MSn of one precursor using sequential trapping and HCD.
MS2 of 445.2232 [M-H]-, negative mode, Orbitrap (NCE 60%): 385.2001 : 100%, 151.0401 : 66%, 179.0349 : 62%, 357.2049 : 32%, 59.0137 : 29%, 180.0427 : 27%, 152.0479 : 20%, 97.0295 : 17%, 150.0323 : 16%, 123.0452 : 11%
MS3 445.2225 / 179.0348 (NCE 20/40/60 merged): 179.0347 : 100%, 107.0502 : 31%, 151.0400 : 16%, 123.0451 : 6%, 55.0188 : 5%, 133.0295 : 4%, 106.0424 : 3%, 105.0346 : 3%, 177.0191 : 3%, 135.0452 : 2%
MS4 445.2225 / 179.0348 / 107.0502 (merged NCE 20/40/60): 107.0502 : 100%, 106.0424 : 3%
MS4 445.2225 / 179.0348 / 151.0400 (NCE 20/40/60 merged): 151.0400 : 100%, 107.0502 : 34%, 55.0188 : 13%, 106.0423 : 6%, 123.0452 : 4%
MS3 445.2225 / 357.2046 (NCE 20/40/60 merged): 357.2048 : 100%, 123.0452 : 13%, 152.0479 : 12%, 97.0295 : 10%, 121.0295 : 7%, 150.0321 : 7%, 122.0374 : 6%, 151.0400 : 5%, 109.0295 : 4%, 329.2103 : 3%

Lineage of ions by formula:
C25H33O7-, minus C16H26O3 gives C9H7O4-, minus C2O3 gives C7H7O-
C25H33O7-, minus C16H26O3 gives C9H7O4-, minus CO gives C8H7O3-
C25H33O7-, minus C3H4O3 gives C22H29O4-
{"formula": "C25H34O7", "class": "Organoheterocyclic compounds / Benzofurans", "smiles": "CC(=O)OC1C(O)CC2(C)C(CCC(C)C23Cc2c(O)cc(CO)c(C=O)c2O3)C1(C)C"}
